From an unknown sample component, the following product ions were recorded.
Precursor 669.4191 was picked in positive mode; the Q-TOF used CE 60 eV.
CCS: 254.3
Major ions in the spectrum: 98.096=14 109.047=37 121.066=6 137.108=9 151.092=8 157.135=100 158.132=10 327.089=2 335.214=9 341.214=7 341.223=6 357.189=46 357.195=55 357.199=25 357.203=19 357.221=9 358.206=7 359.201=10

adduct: [2M+H]+
formula: C19H27FN2O2
smiles: CC(=O)NCC1CCN(C(=O)C(C)CCc2ccccc2F)CC1
